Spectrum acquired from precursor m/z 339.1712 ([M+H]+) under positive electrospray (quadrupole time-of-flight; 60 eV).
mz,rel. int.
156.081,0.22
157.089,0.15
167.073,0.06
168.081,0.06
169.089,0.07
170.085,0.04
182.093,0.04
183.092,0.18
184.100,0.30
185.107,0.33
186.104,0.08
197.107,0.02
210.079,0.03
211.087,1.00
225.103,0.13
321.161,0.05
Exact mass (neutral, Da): 338.1630. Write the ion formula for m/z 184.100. C12H12N2+. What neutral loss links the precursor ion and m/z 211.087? C7H12O2. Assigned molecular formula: C20H22N2O3. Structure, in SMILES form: Cc1ccc(-c2ccncc2)cc1NC(=O)CC1(C(=O)O)CCCC1. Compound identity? 1-({[2-methyl-5-(pyridin-4-yl)phenyl]carbamoyl}methyl)cyclopentane-1-carboxylic acid.
